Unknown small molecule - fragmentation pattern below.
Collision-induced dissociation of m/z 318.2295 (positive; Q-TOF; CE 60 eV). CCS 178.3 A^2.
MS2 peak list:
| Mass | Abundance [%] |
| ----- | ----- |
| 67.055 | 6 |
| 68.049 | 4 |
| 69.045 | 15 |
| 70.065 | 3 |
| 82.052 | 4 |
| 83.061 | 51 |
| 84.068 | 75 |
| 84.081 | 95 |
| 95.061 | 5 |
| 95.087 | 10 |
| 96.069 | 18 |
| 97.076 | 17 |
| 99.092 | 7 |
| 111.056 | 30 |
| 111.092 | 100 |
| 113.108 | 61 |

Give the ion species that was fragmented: [M+H]+. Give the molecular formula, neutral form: C17H27N5O. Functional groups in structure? tertiary amine; urea; piperazine; imidazole. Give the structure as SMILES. CCN1CCN(C(=O)NCCC2=CCCC2)CC1c1ncc[nH]1.
